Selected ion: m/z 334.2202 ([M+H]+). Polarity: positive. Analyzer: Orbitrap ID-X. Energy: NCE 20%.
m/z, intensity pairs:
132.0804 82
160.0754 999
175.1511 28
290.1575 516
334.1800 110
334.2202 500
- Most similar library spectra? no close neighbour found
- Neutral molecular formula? C19H31NO2Si
- Fragment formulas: 290.1575 C16H24NO2Si+, 160.0754 C10H10NO+, 132.0804 C9H10N+
- Canonical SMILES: CC(C)[Si](OC1CCCC(=O)c2cccnc21)(C(C)C)C(C)C
